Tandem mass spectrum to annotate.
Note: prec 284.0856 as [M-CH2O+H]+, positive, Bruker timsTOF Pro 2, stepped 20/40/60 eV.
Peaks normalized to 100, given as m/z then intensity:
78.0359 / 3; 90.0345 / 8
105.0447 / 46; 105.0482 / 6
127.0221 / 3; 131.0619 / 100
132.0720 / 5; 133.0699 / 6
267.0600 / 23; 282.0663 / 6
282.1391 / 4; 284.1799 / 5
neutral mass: 313.0885
precursor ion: C15H14N3OS+
fragments: 267.0600 C15H11N2OS+, 131.0619 C8H7N2+, 90.0345 C6H4N+
neutral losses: H3N (ammonia) to 267.0600
formula: C16H15N3O2S
rdbe: 11
groups: amide, thioether, benzene ring, pyridine, imidazole
smiles: CONC(=O)c1ccccc1SCc1cn2ccccc2n1
